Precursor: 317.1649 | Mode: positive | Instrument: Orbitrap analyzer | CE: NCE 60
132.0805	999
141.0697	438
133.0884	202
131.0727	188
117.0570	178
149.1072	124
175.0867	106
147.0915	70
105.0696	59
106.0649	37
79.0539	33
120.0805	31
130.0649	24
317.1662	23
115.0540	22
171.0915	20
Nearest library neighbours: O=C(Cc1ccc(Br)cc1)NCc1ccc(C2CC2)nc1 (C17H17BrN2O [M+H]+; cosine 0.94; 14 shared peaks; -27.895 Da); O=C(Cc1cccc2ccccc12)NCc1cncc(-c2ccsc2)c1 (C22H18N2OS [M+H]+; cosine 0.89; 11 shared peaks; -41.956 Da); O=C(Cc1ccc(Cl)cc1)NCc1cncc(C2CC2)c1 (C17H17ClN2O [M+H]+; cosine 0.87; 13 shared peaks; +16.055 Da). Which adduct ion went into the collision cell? [M+H]+. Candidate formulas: C21H20N2O (+0.2 ppm), C15H25ClF4 (-1.5 ppm), C16H20F4N2 (+4.3 ppm), C10H23ClF2N6O (-4.3 ppm), C8H25ClN8OS (+5.0 ppm); 16 CHNOPSFCl formulas within 5 ppm. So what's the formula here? C21H20N2O. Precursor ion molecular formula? C21H21N2O+. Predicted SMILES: O=C(Cc1cccc2ccccc12)NCc1ccc(C2CC2)nc1.
